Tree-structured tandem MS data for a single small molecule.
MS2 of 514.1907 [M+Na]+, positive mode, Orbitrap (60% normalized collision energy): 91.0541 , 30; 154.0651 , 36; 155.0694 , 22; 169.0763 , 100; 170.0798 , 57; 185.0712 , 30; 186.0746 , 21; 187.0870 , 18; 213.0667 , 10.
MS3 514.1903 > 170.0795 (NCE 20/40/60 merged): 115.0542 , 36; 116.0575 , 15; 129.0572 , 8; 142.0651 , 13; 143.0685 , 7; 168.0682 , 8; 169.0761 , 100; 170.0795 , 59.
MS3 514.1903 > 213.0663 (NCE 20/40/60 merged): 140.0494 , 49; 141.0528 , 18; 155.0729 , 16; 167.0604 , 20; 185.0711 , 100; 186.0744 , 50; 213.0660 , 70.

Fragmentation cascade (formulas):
C22H29N5NaO8+ -(C10H20N3NaO6)-> C12H9N2O2+
Formula: C22H29N5O8
Smiles: CCOC(=O)C=CC(=O)N(CC(N)=O)NC(=O)C(C)NC(=O)C(C)NC(=O)OCc1ccccc1
